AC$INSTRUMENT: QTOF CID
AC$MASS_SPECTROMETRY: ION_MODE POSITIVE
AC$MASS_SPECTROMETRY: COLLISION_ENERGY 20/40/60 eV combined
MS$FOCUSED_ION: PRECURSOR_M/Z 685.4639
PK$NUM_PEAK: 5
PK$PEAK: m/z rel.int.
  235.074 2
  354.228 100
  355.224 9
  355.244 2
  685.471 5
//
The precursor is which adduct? [2M+Na]+. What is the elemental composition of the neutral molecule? C18H29N5O.
